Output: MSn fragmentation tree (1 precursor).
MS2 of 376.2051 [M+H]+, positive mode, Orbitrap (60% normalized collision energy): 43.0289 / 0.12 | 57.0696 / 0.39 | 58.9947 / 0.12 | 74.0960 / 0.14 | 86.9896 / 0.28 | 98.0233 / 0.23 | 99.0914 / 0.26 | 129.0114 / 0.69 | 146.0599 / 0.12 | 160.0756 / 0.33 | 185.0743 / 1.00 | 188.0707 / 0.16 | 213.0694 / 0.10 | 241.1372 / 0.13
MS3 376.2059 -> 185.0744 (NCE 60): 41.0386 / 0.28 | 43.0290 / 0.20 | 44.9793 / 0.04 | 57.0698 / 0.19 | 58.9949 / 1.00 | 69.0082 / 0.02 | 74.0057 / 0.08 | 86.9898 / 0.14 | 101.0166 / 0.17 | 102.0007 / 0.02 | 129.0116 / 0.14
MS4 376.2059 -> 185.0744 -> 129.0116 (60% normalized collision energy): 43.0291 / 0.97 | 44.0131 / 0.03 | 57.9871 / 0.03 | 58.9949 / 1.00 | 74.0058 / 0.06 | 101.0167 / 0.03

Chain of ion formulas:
C20H30N3O2S+ -(C12H17NO)-> C8H13N2OS+ -(C4H8)-> C4H5N2OS+
Q: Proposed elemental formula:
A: C20H29N3O2S
Q: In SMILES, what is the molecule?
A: CCCCN=C1SC(CC(=O)Nc2cccc(C)c2)C(=O)N1CCCC
Q: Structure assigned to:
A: 2-[3-butyl-2-(butylimino)-4-oxo-1,3-thiazolidin-5-yl]-N-(3-methylphenyl)acetamide
